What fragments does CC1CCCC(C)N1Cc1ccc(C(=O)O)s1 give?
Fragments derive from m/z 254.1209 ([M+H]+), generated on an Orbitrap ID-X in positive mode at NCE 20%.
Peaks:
strong (>30%): 141.0003 254.1212
medium (5-30%): 112.1119 97.0104
